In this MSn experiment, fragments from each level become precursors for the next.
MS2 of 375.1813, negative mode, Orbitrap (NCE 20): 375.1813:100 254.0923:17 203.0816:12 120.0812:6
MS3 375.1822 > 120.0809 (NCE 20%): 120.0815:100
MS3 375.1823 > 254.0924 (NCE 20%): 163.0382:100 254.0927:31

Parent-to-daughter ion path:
C22H23N4O2- -(C14H13N3O2)-> C8H10N-
C22H23N4O2- -(C8H11N)-> C14H12N3O2-
{"adduct": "[M-H]-", "formula": "C22H24N4O2", "smiles": "c1ccccc1Cn1ncc(C(=O)NCC(=O)Nc2c(C)cccc2C)c1C"}
